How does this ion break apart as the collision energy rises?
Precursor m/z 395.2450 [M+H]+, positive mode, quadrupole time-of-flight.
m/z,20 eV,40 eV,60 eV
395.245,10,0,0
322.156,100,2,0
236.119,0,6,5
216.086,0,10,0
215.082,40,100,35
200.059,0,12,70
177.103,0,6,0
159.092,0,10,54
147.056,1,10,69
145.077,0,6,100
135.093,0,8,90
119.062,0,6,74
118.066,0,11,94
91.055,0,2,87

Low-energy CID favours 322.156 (C19H20N3O2+), whereas high-energy CID favours 145.077 (C9H9N2+).
{"formula": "C23H30N4O2", "smiles": "CCN(CC)Cc1ccccc1NCC(=O)N1c2ccccc2NC(=O)CC1C"}
